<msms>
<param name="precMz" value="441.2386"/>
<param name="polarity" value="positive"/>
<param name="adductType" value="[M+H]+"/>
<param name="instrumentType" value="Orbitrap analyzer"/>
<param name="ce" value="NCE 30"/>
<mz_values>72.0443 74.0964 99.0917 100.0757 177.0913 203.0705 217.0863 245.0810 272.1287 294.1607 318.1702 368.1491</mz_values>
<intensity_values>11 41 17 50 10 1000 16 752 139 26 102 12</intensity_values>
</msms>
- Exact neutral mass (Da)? 440.2311
- Formula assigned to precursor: C25H33N2O5+
- Top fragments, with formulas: 318.1702 C18H24NO4+, 272.1287 C16H18NO3+, 245.0810 C14H13O4+, 203.0705 C12H11O3+, 100.0757 C5H10NO+
- Suggest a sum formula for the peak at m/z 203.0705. C12H11O3+
- The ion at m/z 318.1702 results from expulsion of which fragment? C7H9NO
- Empirical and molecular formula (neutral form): C25H32N2O5
- RDBE: 11
- Does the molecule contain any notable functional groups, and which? amide; lactam; methoxy; benzene ring
- Annotation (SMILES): CCN(CC)C(=O)C1CCC(=O)N(c2ccc(OC)cc2)C1c1ccc(OC)c(OC)c1
